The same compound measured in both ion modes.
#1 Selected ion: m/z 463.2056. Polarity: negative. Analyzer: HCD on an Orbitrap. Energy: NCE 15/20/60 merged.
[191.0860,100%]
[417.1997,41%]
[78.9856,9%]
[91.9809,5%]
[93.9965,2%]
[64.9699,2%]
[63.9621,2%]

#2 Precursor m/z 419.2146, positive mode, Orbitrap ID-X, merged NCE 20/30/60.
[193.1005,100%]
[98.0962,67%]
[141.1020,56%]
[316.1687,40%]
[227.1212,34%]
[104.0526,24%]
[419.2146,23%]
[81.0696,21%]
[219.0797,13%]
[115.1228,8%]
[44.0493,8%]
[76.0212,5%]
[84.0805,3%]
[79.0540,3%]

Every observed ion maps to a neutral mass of 418.2074 from 463.2056 as [M+HCOO]-, 418.2073 from 419.2146 as [M+H]+.
- What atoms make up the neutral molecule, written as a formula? C18H34N4O3S2
- Annotate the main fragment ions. from the [M+H]+ precursor, 316.1687 C14H26N3O3S+, 227.1212 C11H19N2OS+, 193.1005 C7H17N2O2S+, 141.1020 C7H13N2O+, 98.0962 C6H12N+
- Suggested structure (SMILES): CS(=O)(=O)NCC1CCCCN1C(=O)NCC1(N2CCSCC2)CCCC1
